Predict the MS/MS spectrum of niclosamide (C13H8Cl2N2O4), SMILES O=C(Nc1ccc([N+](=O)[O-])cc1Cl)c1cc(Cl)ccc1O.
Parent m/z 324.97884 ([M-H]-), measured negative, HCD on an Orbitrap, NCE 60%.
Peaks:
+++ [> 30 %]: 170.99577. ++ [5–30 %]: 105.02144,135.01932. + [≤ 5 %]: 140.99799,151.99016,179.00890.
